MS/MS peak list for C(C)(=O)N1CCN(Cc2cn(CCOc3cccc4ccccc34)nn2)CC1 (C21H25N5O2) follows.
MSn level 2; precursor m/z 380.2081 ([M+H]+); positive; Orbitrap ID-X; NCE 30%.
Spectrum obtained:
strong (>30%): 82.0651 86.0600 100.0757 129.1023 141.1023 171.0806 181.0650 194.0966 224.1074
medium (5-30%): 83.0603 87.0917 338.1978
